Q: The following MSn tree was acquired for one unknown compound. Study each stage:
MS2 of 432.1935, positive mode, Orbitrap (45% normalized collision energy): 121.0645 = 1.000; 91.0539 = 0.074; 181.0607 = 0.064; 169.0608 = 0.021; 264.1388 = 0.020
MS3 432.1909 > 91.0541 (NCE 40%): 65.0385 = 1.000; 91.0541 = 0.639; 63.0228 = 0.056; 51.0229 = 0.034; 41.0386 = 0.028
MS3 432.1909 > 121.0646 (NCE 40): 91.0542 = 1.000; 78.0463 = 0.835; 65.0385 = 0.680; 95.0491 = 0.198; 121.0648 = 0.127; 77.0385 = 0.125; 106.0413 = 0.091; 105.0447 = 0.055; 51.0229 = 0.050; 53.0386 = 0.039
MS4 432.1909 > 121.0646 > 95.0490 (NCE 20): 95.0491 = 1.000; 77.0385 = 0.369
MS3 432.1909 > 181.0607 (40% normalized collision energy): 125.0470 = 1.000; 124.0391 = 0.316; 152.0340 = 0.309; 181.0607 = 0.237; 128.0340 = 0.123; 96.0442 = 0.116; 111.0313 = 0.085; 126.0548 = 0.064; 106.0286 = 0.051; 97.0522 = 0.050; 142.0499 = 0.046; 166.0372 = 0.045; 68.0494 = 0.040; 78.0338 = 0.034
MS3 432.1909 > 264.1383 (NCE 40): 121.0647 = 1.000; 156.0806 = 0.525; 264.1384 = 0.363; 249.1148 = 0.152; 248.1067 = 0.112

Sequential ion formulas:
C25H26N3O4+ -(C18H19N3O4)-> C7H7+
C25H26N3O4+ -(C17H17N3O3)-> C8H9O+ -(C2H2)-> C6H7O+
C25H26N3O4+ -(C17H17NO)-> C8H9N2O3+
adduct	[M+H]+
formula	C25H25N3O4
smiles	COc1cccc(COc2cn(C)c(C(=O)NCCc3c[nH]c4ccccc34)cc2=O)c1
